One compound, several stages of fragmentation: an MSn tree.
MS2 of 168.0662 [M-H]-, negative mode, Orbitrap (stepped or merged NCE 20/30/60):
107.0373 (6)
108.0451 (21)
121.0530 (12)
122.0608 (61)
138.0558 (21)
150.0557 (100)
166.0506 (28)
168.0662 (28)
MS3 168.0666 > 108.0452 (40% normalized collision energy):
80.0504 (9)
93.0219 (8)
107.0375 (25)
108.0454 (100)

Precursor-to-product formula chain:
C8H10NO3- -(C2H4O2)-> C6H6NO-
FORMULA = C8H11NO3
CLASS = Organoheterocyclic compounds > Pyridines and derivatives > Pyridoxines
NP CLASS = Alkaloids > Nicotinic acid alkaloids
SMILES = Cc1ncc(CO)c(CO)c1O
NAME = pyridoxine
